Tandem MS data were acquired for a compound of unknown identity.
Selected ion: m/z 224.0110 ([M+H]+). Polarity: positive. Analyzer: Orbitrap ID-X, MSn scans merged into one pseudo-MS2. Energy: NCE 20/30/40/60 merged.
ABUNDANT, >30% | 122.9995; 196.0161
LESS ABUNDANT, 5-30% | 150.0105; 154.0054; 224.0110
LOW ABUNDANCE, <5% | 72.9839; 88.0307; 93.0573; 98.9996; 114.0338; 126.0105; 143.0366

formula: C10H6ClNO3
smiles: c1cc(Cl)cc2[nH]c(C(=O)O)cc(=O)c12
name: 7-Chlorokynurenic acid
